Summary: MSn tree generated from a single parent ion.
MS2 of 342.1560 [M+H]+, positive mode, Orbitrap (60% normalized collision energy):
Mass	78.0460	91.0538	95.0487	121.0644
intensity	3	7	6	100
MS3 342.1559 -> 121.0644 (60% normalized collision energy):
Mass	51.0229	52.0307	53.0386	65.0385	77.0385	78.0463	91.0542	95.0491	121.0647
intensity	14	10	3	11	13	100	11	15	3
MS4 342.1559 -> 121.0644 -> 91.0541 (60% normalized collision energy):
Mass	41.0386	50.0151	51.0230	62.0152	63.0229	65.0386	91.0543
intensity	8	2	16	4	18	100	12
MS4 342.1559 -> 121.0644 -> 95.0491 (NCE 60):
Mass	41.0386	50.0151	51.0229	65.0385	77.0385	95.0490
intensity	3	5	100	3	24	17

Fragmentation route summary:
C17H20N5O3+ -(C9H11N5O2)-> C8H9O+ -(CH2O)-> C7H7+
C17H20N5O3+ -(C9H11N5O2)-> C8H9O+ -(C2H2)-> C6H7O+
{"formula": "C17H19N5O3", "smiles": "COc1ccc(Cn2nnc(C(=O)NCc3cc(C)on3)c2C)cc1"}
